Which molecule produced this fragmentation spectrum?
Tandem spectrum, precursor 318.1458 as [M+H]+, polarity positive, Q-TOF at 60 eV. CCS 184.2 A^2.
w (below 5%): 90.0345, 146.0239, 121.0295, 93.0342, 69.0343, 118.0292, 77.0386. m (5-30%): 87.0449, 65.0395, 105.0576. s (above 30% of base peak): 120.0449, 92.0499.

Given [M+H]+, one obtains M = 318.1458 - 1.0073 = 317.1385 Da.
Mass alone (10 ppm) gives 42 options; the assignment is C16H19N3O4, error +3.1 ppm, RDBE 9.
What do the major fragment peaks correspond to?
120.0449 C7H6NO+, loss of C9H14N2O3
105.0576 C7H7N+, loss of C9H13N2O4
92.0499 C6H6N+, loss of C10H14N2O4
87.0449 C4H7O2+, loss of C12H13N3O2
Here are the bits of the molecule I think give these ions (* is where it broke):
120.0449 *C(=O)Nc1ccc(*)cc1
92.0499 *Nc1ccc(*)cc1
87.0449 *C1COCCO1
What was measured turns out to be CC(C)c1noc(-c2ccc(NC(=O)C3COCCO3)cc2)n1, i.e. C16H19N3O4.
